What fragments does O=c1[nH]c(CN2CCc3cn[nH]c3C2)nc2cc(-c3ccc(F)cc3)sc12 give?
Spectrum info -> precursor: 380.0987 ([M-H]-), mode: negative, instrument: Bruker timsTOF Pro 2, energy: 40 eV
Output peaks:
380.100 29
286.046 85
274.046 93
259.035 100
258.027 55
216.016 5
202.013 8
93.046 9
